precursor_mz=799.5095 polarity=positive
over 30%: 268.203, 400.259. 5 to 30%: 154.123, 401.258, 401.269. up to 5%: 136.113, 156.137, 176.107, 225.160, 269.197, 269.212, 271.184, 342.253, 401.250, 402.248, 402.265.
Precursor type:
[2M+H]+
What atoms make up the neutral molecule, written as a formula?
C23H33N3O3
Assign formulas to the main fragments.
400.259 C23H34N3O3+, 268.203 C14H26N3O2+, 154.123 C9H16NO+
Does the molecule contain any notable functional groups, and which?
amide, lactam, tertiary amine, benzene ring, piperazine
Tentative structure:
Cc1cccc(CC(=O)N2CCN(C3CCCN(C4CCOCC4)C3=O)CC2)c1
MS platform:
Bruker timsTOF Pro 2
Collision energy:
60 eV
CCS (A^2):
280.8
